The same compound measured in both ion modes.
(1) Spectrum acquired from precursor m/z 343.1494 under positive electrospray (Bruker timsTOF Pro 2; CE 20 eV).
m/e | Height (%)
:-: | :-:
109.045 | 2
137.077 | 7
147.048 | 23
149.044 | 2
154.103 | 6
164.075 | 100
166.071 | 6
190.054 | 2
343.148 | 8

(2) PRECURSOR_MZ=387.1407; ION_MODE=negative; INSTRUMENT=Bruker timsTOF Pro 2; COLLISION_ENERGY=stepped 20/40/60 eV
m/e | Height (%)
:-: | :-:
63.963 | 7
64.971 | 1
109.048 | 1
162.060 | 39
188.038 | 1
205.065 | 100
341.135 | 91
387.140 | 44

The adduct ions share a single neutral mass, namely 342.1421 from 343.1494 as [M+H]+, 342.1425 from 387.1407 as [M+HCOO]-.
{"formula": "C16H23FN2O3S", "fragments": "from the [M+HCOO]- precursor, 341.135 C16H22FN2O3S-; 205.065 C7H13N2O3S-; 162.060 C6H12NO2S-; 63.963 O2S-", "smiles": "CC(Cc1ccc(F)cc1)NC(=O)NCC1CCS(=O)(=O)CC1"}
